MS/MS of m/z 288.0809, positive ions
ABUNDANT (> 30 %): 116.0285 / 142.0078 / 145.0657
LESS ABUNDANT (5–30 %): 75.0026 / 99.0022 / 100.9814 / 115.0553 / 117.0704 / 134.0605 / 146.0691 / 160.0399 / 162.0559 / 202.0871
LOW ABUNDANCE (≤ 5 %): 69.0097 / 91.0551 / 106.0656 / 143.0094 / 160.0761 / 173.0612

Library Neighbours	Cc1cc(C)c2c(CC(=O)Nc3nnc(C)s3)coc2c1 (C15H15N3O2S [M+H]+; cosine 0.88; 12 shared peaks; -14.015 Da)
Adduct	[M+H]+
Candidate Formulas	C14H13N3O2S (+2.7 ppm), C19H10FNO (-3.5 ppm), C10H19ClFNO3S (-7.7 ppm); 39 CHNOPSFCl formulas within 10 ppm
Formula	C14H13N3O2S
Groups	amide, benzene ring, furan
Name	N-(5-methyl-1,3,4-thiadiazol-2-yl)-2-(5-methyl-1-benzofuran-3-yl)acetamide
Smiles	Cc1ccc2occ(CC(=O)Nc3nnc(C)s3)c2c1
Instrument	Bruker timsTOF Pro 2
Collision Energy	40 eV
Ccs	167.7
